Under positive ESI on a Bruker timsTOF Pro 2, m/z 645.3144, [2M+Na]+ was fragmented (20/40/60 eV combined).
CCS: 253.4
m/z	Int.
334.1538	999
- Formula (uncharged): C18H21N3O2
